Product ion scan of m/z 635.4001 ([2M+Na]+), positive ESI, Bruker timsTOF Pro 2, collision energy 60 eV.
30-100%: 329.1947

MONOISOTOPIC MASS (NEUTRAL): 306.2056
State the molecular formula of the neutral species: C16H26N4O2
Which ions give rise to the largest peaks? 329.1947 C16H26N4NaO2+
